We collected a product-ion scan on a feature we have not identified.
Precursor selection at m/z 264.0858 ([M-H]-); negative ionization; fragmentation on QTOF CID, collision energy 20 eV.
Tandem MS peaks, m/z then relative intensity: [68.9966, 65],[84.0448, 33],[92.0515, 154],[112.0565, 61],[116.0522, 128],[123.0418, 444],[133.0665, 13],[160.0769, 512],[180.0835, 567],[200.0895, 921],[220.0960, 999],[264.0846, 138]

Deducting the [M-H]- adduct from the precursor gives 264.0858 + 1.0073 = 265.0931 Da.
Mass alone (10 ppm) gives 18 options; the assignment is C11H14F3NO3, error +1.9 ppm, RDBE 4.
Peak-by-peak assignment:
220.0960 C10H13F3NO-, loss of carbon dioxide (CO2)
200.0895 C10H12F2NO-, loss of CHFO2
180.0835 C10H11FNO-, loss of CH2F2O2
160.0769 C10H10NO-, loss of CH3F3O2
123.0418 C5H6F3-, loss of C6H7NO3
112.0565 C6H7FN-, loss of C5H6F2O3
84.0448 C4H6NO-, loss of C7H7F3O2
68.9966 CF3-, loss of C10H13NO3
Cleaved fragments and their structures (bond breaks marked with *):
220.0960 *C1(C(=O)N2CCCC(C(F)(F)F)C2)CC1
68.9966 *C(F)(F)F
Compound: 1-[3-(trifluoromethyl)piperidine-1-carbonyl]cyclopropane-1-carboxylic acid. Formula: C11H14F3NO3. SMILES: O=C(O)C1(C(=O)N2CCCC(C(F)(F)F)C2)CC1.
